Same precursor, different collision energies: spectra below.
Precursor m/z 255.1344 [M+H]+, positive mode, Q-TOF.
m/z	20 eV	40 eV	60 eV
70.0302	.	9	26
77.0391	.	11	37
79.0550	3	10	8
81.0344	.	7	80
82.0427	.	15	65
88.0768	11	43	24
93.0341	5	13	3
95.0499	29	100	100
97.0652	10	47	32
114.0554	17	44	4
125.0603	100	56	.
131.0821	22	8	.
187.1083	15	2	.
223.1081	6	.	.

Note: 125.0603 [C7H9O2+] is the top peak at low CE, replaced by 95.0499 [C6H7O+] once the energy is high.
{"formula": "C12H18N2O4", "smiles": "COCC(NC(=O)N1CCOCC1)c1ccco1"}
